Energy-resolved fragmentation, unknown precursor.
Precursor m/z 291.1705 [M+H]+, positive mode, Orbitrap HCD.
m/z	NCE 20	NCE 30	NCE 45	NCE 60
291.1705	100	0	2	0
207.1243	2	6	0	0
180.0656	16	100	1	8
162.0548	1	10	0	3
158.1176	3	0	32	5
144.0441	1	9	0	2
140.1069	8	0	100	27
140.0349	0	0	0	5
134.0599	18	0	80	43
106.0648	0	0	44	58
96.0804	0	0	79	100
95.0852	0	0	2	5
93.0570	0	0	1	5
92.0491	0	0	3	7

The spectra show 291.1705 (C16H23N2O3+) as the strongest signal at low energy, with 96.0804 (C6H10N+) taking its place at high energy.
Fragments: 158.1176 C8H16NO2+; 140.1069 C8H14NO+; 134.0599 C8H8NO+; 106.0648 C7H8N+; 96.0804 C6H10N+
Formula: C16H22N2O3
Smiles: O=C(O)CCC1CCCN(C(=O)CCc2cccnc2)C1
